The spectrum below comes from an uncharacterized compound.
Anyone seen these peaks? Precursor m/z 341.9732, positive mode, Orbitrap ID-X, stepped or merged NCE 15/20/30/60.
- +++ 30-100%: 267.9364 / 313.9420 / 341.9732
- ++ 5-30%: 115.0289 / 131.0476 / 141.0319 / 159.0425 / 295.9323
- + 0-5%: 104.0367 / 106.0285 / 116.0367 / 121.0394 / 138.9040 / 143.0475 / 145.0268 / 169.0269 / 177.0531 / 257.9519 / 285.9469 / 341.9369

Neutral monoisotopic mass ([M+H]+): 341.9732 - 1.0073 = 340.9659 Da
Elemental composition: C11H8IN3O2, -0.6 ppm, RDBE 9.
Can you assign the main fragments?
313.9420 C9H5IN3O2+, loss of ethylene (C2H4)
295.9323 C9H3IN3O+, loss of ethanol (C2H6O)
267.9364 C8H3IN3+, loss of C3H6O2 (methyl acetate or propionic acid)
159.0425 C8H5N3O+, loss of C3H4IO
141.0319 C8H3N3+, loss of C3H6IO2
Annotation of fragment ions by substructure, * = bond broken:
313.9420 *OC(=O)c1nc2c(C#N)cccn2c1I
295.9323 *C(=O)c1nc2c(C#N)cccn2c1I
267.9364 *c1nc2c(C#N)cccn2c1I
141.0319 *c1nc2c(C#N)cccn2c1*
Assigned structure CCOC(=O)c1nc2c(C#N)cccn2c1I; molecular formula C11H8IN3O2.
